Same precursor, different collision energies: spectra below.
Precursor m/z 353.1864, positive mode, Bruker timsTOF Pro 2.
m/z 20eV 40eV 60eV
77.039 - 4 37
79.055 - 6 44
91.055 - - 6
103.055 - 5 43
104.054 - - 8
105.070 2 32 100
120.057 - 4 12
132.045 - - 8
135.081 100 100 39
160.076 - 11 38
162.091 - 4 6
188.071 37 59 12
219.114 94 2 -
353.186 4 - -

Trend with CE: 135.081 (C9H11O+) dominant early, 105.070 (C8H9+) dominant late.
adduct	[M+H]+
formula	C21H24N2O3
smiles	COc1ccccc1C(C)N(C)C(=O)c1cccc(N2CCCC2=O)c1
